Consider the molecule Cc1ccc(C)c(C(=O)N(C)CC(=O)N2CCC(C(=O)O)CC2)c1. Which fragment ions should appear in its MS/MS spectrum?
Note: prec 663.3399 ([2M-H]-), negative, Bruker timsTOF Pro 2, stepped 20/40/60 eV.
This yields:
dominant (> 30 %): m/z 331.1665 [C18H23N2O4-]
intermediate (5–30 %): m/z 128.0714 [C6H10NO2-]
minor (≤ 5 %): m/z 287.1770 [C17H23N2O2-]
Ion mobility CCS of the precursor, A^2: 262.8
